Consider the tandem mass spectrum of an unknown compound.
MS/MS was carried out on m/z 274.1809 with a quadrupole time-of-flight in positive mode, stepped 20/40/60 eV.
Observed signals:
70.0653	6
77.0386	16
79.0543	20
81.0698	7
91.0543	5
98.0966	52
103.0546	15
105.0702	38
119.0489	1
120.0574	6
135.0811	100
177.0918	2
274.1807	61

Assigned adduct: [M+H-CH3OH]+. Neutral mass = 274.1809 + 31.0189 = 305.1998 Da.
Even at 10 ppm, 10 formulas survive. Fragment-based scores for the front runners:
C11H27N7OS +0.2 ppm, 54%
C18H27NO3 +2.4 ppm, 100%
C13H28ClN5O +5.2 ppm, 69%
C12H28N5O2P +5.8 ppm, 94%
C11H24FN7O2 +7.5 ppm, 93%
Preferred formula C18H27NO3 -- +2.4 ppm, RDBE 6, strongest fragment support.
Fragment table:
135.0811 C9H11O+, loss of C8H13NO
105.0702 C8H9+, loss of C9H15NO2
103.0546 C8H7+, loss of C9H17NO2
98.0966 C6H12N+, loss of C11H12O2
81.0698 C6H9+, loss of C11H15NO2
79.0543 C6H7+, loss of C11H17NO2
77.0386 C6H5+, loss of C11H19NO2; phenyl
The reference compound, COc1ccccc1C(C)CC(=O)NC(C)C1(OC)CCC1, has the formula C18H27NO3.
